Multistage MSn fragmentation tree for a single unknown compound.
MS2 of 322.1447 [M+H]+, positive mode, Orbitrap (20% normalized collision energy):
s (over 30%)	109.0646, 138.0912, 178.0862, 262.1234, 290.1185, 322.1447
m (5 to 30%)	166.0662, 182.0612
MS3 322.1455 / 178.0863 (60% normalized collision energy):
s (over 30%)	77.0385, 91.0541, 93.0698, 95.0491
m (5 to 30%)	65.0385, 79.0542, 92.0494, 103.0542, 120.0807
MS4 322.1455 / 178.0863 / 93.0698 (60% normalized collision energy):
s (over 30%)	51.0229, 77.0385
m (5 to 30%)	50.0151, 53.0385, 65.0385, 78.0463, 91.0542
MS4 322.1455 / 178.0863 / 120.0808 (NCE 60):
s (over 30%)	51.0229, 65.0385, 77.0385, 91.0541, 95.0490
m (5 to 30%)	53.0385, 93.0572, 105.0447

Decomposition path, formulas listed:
C17H21FNO4+, minus C7H9FO2 gives C10H12NO2+, minus C3H3NO2 gives C7H9+
C17H21FNO4+, minus C7H9FO2 gives C10H12NO2+, minus C2H2O2 gives C8H10N+
FORMULA: C17H20FNO4
SMILES: COC(=O)C1CC12CCN(C(=O)COc1ccc(F)cc1)CC2
